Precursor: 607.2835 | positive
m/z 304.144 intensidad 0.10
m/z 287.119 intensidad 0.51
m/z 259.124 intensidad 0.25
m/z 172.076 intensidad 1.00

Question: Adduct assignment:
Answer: [2M+H]+
Question: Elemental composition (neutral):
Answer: C16H18FN3O2
Question: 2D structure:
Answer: Cc1cc(C)c2cc(C(=O)N3CC(F)CC3C(N)=O)[nH]c2c1
Question: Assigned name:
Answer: (2S,4R)-1-(4,6-dimethyl-1H-indole-2-carbonyl)-4-fluoropyrrolidine-2-carboxamide
Question: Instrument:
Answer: Bruker timsTOF Pro 2
Question: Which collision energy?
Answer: 40 eV
Question: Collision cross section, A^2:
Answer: 293.1
